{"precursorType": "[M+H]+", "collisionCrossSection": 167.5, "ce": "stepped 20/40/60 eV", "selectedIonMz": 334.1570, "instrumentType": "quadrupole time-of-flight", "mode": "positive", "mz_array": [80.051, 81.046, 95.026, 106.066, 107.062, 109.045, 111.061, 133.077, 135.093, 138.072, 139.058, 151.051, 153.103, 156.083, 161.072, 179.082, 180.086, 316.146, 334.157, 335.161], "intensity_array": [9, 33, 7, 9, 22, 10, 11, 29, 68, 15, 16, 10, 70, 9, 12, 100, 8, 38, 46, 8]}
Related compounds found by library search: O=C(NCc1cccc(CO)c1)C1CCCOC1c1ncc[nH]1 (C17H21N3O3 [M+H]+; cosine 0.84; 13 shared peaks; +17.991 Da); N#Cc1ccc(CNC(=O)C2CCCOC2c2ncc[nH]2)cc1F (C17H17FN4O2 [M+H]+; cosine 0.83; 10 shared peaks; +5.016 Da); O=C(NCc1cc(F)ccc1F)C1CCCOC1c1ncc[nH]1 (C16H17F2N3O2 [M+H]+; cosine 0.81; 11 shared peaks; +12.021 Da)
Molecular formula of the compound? C17H20FN3O3
Molecular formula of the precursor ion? C17H21FN3O3+
Structure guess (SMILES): n1ccc(C2OCCCC2C(=O)NCc2ccc(CO)c(F)c2)[nH]1
